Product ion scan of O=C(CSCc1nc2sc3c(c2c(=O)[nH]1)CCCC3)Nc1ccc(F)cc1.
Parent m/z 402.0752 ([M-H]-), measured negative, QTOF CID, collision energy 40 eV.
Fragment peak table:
peaks = [(150.0382, 100), (177.0489, 32), (182.0086, 27), (149.0287, 19), (162.0025, 14), (86.9912, 12), (219.0606, 11), (154.0135, 9), (176.0418, 8), (190.0307, 7), (249.0170, 5), (368.0868, 4)]
CCS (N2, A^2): 195.6
